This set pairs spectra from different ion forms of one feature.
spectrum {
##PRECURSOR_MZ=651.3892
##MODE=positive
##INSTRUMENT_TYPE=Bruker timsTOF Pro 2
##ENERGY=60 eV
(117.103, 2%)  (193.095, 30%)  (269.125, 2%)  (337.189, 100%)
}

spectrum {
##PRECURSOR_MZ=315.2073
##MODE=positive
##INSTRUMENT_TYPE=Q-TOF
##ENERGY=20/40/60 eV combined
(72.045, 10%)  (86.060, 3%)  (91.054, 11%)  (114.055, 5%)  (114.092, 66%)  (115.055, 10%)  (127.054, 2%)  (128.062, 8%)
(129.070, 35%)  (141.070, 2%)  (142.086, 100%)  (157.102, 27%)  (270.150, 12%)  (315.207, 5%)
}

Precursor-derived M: 314.2000 from 651.3892 as [2M+Na]+; 314.2000 from 315.2073 as [M+H]+.
formula: C19H26N2O2
fragments: from the [M+H]+ precursor, 270.150 C17H20NO2+; 157.102 C12H13+; 142.086 C7H12NO2+; 129.070 C10H9+; 114.092 C6H12NO+
name: N-ethyl-5-oxo-5-{1-phenyl-2-azaspiro[3.3]heptan-2-yl}pentanamide
smiles: CCNC(=O)CCCC(=O)N1CC2(CCC2)C1c1ccccc1
